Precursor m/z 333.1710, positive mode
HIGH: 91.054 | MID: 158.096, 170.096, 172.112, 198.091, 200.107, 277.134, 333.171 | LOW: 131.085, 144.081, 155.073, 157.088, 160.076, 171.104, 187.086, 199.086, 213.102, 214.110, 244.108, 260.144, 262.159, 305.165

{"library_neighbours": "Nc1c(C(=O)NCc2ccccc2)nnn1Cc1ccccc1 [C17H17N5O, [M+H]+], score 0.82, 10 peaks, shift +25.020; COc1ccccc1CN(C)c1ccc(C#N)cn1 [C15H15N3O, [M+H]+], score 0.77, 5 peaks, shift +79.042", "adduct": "[M+H]+", "neutral_mass": "332.1637", "formula": "C20H20N4O", "precursor_ion": "C20H21N4O+", "fragments": "91.054 C7H7+", "groups": "amide; benzene ring", "smiles": "C(NC(=O)c1nnn(-c2ccc(C)cc2)c1C1CC1)c1ccccc1", "instrument": "Orbitrap ID-X", "collision_energy": "NCE 20"}
